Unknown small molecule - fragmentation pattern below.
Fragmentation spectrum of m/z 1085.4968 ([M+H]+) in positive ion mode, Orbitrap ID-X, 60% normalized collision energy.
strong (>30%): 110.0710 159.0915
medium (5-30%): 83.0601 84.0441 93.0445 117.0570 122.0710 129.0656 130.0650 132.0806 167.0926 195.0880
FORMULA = C51H68N14O11S
SMILES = C(=O)(NC(Cc1ccccc1)C(=O)NC(CCSC)C(N)=O)C(Cc1cnc[nH]1)NC(=O)CNC(=O)C(NC(=O)C(C)NC(=O)C(Cc1c[nH]c2ccccc12)NC(=O)C(CCC(N)=O)NC(=O)C1CCC(=O)N1)C(C)C
NAME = litorin
REPORTED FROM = Litoria aurea
